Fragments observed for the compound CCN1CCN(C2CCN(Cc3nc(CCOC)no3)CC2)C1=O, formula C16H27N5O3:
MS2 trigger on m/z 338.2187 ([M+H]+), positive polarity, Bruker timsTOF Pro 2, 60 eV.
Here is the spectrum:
w (0-5%) at m/z 68.0505	70.0663	111.0924	125.0718	127.0871	151.0872.
m (5-30%) at m/z 79.0552	80.0505	81.0582	85.0405	94.0657	98.0970	139.0873	153.1029.
s (30-100%) at m/z 96.0814	113.0717	167.1186.
